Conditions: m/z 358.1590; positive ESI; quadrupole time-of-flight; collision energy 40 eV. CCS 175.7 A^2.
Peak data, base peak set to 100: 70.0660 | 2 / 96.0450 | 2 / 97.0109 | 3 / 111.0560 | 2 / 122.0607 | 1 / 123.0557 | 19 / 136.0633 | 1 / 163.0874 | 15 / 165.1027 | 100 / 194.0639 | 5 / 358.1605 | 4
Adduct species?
[M+H]+
What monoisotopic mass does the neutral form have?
357.1511
Give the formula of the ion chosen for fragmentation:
C19H24N3O2S+
Chemical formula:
C19H23N3O2S
Structure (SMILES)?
s1cccc1CC(=O)N1CCC(Oc2cccnc2N2CCCC2)C1
Can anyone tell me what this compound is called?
1-(3-{[2-(pyrrolidin-1-yl)pyridin-3-yl]oxy}pyrrolidin-1-yl)-2-(thiophen-2-yl)ethan-1-one
